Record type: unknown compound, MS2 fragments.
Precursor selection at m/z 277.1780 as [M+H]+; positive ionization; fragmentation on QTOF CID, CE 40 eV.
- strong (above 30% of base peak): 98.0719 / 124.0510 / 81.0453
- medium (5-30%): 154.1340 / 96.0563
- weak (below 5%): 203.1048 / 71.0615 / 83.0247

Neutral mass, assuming [M+H]+: 277.1780 - 1.0073 = 276.1707 Da.
How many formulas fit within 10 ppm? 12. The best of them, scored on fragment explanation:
C10H21FN6O2 -1.0 ppm, 67%
C15H23F3O +2.3 ppm, 83%
C13H20N6O +3.1 ppm, 100%
C17H24O3 -6.6 ppm, 83%
Alternative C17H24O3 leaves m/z 81.0453 unexplained; C13H20N6O annotates it as C4H5N2+.
Most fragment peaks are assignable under C13H20N6O, so it is kept (+3.1 ppm, RDBE 7).
Observed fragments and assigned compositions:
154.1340 C8H16N3+, loss of C5H5N3O
124.0510 C5H6N3O+, loss of C8H15N3
98.0719 C4H8N3+, loss of C9H13N3O
96.0563 C4H6N3+, loss of C9H15N3O
81.0453 C4H5N2+, loss of C9H16N4O
Q: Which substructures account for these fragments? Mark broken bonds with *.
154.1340 *Nc1cnn(C(C)CC)c1C
124.0510 *C(=O)Nc1cc(C)n[nH]1
98.0719 *Nc1cc(C)n[nH]1
96.0563 *Nc1cc(C)n[nH]1
Annotation: CCC(C)n1ncc(NC(=O)Nc2cc(C)n[nH]2)c1C, C13H20N6O
